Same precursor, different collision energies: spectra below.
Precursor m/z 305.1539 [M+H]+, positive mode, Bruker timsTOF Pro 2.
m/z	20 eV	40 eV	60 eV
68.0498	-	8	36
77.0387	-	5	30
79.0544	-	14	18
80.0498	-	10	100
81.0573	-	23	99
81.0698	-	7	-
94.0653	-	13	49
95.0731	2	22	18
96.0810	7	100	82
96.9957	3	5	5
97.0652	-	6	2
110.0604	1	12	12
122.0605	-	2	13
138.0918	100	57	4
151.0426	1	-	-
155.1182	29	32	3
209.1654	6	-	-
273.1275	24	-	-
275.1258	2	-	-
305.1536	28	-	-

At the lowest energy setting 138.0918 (C8H12NO+) is the base peak; at the highest, 80.0498 (C5H6N+) is.
1. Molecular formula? C13H24N2O4S
2. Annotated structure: CCC(CS(=O)(=O)NC(C)Cc1c(C)noc1C)OC
